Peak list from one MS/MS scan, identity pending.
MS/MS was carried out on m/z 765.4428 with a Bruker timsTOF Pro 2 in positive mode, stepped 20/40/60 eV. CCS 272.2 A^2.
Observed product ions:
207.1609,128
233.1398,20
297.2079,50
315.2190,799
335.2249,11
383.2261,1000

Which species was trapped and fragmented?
[2M+H]+
So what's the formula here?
C19H28F2N4O2
Canonical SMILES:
O=C(C1CCC(OC(F)F)CC1)N1CCC(c2nnc3n2CCCC3)CC1
